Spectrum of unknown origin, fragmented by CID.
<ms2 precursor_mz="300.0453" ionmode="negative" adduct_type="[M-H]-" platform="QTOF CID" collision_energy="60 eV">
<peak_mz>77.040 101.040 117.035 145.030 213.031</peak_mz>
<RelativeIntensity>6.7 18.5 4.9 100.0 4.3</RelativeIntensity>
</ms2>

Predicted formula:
C14H11N3O3S
Putative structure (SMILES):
CCc1nnc(NC(=O)c2cc(=O)c3ccccc3o2)s1
